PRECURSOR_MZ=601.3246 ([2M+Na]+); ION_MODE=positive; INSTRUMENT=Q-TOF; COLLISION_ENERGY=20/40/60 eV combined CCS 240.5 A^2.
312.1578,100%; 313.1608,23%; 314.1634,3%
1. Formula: C17H23NO3
2. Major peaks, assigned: 312.1578 C17H23NNaO3+
3. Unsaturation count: 7
